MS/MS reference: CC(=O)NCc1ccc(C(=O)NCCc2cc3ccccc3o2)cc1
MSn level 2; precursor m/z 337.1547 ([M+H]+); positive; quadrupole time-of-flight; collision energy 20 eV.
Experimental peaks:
117.071;31, 134.061;88, 145.066;412, 176.071;999, 193.098;633, 337.155;155
